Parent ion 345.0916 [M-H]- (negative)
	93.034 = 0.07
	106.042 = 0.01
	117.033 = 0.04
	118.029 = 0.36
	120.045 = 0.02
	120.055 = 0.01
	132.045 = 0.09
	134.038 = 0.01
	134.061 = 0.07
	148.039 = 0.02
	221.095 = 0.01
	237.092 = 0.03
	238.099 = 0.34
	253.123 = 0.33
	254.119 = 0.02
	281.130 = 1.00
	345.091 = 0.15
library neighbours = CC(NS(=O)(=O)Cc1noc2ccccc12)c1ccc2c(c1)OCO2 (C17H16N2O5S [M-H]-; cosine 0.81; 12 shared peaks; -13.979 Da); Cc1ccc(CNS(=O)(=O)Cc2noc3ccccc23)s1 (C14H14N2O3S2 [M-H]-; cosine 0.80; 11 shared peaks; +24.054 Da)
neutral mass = 346.0987
formula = C17H18N2O4S
rdbe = 10
smiles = COc1ccc(CNS(=O)(=O)Cc2noc3ccccc23)cc1C
instrument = Bruker timsTOF Pro 2
collision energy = 20/40/60 eV combined
ccs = 182.4
